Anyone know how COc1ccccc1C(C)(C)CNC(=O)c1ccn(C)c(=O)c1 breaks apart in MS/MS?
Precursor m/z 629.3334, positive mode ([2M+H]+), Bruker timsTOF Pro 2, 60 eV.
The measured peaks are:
Ion m/z | RA [%] | assignment
---: | ---: | ---:
91.054 | 11.0 | C7H7+
108.044 | 8.7 | C6H6NO+
121.065 | 75.9 | 
136.039 | 100.0 | C7H6NO2+
145.101 | 27.5 | C11H13+
153.066 | 79.2 | C7H9N2O2+
162.127 | 8.5 | C11H16N+
163.112 | 17.2 | C11H15O+
188.108 | 13.8 | C12H14NO+
207.113 | 66.2 | C11H15N2O2+
315.170 | 29.5 | C18H23N2O3+
Collision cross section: 251.6
